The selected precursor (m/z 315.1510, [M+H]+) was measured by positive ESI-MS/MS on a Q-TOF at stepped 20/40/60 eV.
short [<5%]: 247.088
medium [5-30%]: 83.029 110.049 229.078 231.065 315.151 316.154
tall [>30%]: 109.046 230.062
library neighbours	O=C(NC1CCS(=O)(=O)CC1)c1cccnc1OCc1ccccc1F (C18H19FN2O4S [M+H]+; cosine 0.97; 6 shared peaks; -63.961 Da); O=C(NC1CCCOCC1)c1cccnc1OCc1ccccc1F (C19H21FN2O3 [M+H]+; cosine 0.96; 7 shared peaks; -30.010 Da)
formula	C18H19FN2O2
fragments	247.088 C13H12FN2O2+, 230.062 C13H9FNO2+, 229.078 C13H10FN2O+, 109.046 C7H6F+
smiles	O=C(NC1CCCC1)c1cccnc1OCc1ccccc1F
name	N-cyclopentyl-2-[(2-fluorophenyl)methoxy]pyridine-3-carboxamide
